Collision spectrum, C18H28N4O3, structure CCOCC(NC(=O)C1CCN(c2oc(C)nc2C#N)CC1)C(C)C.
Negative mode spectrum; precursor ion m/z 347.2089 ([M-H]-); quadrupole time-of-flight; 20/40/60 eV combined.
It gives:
large (30-100%): 106.006 [C4N3O-], 121.028, 347.209 [C18H27N4O3-] | medium (5-30%): 122.036 [C5H4N3O-], 163.088 [C9H11N2O-] | small (0-5%): 92.026 [C4H2N3-], 131.060 [C8H7N2-], 190.099 [C10H12N3O-], 191.103, 278.191, 288.172 [C16H22N3O2-]
CCS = 193.3
